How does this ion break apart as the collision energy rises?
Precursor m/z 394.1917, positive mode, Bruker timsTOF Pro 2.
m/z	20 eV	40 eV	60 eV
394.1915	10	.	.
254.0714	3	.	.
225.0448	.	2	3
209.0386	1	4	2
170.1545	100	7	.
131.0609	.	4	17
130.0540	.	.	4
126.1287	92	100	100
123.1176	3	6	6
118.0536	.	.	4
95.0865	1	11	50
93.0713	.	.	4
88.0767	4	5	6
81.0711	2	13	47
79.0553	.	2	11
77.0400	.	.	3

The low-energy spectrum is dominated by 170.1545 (C10H20NO+), the high-energy spectrum by 126.1287 (C8H16N+).
ADDUCT	[M+H]+
FORMULA	C18H27N5O3S
SMILES	CS(=O)(=O)c1ccc(-n2nnnc2CNC(CCO)C2CCCCC2)cc1
